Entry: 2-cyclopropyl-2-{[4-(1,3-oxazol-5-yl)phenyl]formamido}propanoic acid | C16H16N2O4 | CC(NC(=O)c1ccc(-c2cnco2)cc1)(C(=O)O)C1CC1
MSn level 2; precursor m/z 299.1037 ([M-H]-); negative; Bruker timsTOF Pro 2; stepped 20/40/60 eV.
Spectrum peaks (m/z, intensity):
144.046; 1000 <C9H6NO->
255.114; 953 <C15H15N2O2->
115.043; 432 <C8H5N->
299.105; 431 <C16H15N2O4->
214.088; 178 <C13H12NO2->
186.057; 57 <C11H8NO2->
187.051; 27 <C10H7N2O2->
